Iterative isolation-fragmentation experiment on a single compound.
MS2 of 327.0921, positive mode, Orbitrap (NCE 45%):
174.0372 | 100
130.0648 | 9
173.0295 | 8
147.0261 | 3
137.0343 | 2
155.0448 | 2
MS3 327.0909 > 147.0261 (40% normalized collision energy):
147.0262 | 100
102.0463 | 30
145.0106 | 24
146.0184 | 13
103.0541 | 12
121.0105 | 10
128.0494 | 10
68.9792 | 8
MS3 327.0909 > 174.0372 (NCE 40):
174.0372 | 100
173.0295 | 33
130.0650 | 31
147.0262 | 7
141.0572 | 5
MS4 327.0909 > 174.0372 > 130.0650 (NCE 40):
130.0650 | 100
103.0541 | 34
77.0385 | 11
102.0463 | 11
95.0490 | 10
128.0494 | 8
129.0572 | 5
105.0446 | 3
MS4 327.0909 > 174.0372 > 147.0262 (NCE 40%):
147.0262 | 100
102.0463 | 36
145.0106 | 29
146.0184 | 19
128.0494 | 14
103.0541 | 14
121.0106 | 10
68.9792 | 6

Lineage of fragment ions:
C16H15N4O2S+ -(C6H7N3O2)-> C10H8NS+ -(CS)-> C9H8N+
C16H15N4O2S+ -(C6H7N3O2)-> C10H8NS+ -(CHN)-> C9H7S+
Adduct	[M+H]+
Formula	C16H14N4O2S
Smiles	Cn1nc(C(=O)NCc2cccnc2-c2cccs2)ccc1=O
